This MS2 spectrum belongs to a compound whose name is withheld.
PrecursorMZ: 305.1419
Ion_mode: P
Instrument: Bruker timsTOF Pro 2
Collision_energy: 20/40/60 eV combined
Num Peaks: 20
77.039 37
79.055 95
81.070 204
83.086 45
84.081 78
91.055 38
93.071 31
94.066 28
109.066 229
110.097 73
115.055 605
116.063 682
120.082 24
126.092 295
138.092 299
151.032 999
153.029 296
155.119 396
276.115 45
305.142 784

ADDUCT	[M+H]+
FORMULA	C17H21ClN2O
NAME	N-(4-chloro-2,3-dihydro-1H-inden-1-yl)-6-azaspiro[2.5]octane-1-carboxamide
SMILES	O=C(NC1CCc2c(Cl)cccc21)C1CC12CCNCC2
